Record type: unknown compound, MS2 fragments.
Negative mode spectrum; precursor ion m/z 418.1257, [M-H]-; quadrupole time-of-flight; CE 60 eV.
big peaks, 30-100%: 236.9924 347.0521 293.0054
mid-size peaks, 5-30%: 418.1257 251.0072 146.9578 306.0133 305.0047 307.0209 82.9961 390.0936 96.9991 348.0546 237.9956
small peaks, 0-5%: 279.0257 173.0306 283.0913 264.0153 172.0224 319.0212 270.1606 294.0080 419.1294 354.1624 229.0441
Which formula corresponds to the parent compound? C20H25N3O3S2. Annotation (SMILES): c1(C(=O)N2CCC(N3CCCC3)CC2)ccc(NS(=O)(=O)c2cccs2)cc1.
